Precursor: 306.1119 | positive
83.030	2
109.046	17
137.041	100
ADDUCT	[M+H]+
CANDIDATE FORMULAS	C11H16F5NO3 (-1.3 ppm), C14H15F4NO2 (+2.4 ppm), C10H22F2NO3PS (+6.6 ppm); 50 CHNOPSFCl formulas within 10 ppm
FORMULA	C14H15F4NO2
FRAGMENTS	109.046 C4H7F2O+
GROUPS	amide; alcohol; benzene ring; piperidine; trifluoromethyl; aryl fluoride
SMILES	Cc1ccc(F)c(C(=O)N2CCC(O)(C(F)(F)F)CC2)c1
NAME	1-(2-fluoro-5-methylbenzoyl)-4-(trifluoromethyl)piperidin-4-ol
INSTRUMENT	Bruker timsTOF Pro 2
COLLISION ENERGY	40 eV
CCS	162.5
